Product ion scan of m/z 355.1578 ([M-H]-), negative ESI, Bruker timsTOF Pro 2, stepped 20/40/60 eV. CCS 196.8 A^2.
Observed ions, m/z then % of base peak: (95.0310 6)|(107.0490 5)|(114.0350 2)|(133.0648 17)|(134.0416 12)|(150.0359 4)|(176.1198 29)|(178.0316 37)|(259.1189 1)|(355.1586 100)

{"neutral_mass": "356.1649", "precursor_ion": "C19H20FN4O2-", "fragments": "178.0316 C9H5FNO2-, 176.1198 C10H14N3-, 134.0416 C8H5FN-, 107.0490 C7H7O-, 95.0310 C6H4F-", "formula": "C19H21FN4O2", "rdbe": "11", "groups": "amide, benzene ring, pyridine, piperidine, aryl fluoride", "smiles": "O=C(CNC(=O)c1ccc(F)cc1)Nc1ccc(N2CCCCC2)nc1"}
